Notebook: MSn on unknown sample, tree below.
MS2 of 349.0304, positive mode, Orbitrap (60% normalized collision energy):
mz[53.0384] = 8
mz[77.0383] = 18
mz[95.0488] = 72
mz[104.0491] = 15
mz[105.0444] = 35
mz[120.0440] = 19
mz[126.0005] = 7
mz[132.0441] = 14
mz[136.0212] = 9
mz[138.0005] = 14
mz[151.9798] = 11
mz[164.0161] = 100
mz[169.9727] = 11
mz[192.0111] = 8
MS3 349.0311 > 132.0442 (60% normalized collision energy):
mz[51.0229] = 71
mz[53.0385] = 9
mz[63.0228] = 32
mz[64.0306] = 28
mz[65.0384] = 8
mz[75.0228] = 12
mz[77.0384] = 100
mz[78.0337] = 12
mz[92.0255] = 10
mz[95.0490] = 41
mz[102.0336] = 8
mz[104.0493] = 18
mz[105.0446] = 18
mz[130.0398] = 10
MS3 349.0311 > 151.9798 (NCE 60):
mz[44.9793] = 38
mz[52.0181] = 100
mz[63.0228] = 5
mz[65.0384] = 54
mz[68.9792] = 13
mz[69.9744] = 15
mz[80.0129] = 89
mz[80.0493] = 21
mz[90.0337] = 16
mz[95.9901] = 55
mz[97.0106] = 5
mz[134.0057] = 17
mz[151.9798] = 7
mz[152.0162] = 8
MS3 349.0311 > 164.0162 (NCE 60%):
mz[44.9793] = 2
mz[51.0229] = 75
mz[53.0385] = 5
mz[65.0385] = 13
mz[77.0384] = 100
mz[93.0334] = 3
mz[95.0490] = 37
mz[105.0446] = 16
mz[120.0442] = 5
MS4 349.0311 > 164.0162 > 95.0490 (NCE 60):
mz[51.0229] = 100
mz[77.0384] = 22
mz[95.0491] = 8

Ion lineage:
C15H13N2O4S2+ -(C9H11NO2S)-> C6H2NO2S+
C15H13N2O4S2+ -(C7H7NO3S)-> C8H6NOS+
ADDUCT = [M+H]+
FORMULA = C15H12N2O4S2
SMILES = COC(=O)c1sccc1NC(=O)CSc1nc2ccccc2o1
NAME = methyl 3-{[(1,3-benzoxazol-2-ylsulfanyl)acetyl]amino}-2-thiophenecarboxylate
